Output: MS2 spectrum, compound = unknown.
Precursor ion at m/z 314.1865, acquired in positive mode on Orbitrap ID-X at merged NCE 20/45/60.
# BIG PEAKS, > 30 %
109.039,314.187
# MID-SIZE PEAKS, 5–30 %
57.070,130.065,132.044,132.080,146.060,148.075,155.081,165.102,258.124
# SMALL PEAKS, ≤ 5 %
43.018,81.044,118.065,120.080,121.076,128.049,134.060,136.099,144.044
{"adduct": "[M+H]+", "neutral_mass": "313.1790", "precursor_ion": "C18H24N3O2+", "diagnostic_ions": "57.070 = butyl cation", "formula": "C18H23N3O2", "smiles": "Cn1nc(C(C)(C)C)cc1C(=O)N1CC(CO)c2ccccc21"}
